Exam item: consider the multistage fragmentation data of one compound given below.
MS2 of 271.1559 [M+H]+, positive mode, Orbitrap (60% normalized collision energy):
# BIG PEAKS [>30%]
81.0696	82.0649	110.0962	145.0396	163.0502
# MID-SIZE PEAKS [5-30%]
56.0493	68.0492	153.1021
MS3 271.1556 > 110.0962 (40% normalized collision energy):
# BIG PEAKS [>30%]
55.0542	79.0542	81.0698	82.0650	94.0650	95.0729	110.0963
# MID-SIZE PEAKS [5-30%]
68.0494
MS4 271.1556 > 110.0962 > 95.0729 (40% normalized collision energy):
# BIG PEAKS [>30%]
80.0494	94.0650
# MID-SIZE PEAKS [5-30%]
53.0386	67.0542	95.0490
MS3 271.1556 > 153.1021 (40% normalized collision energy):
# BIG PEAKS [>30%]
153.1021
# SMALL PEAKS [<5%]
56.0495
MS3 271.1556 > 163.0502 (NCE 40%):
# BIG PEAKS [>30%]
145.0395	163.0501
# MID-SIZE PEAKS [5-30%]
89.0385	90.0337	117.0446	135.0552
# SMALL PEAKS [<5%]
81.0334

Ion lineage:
C15H19N4O+ -(C8H7N3O)-> C7H12N+ -(CH3)-> C6H9N+
C15H19N4O+ -(C7H6N2)-> C8H13N2O+
{"formula": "C15H18N4O", "smiles": "O=C(NC1CN2CCC1CC2)c1n[nH]c2ccccc12", "name": "Facinicline"}
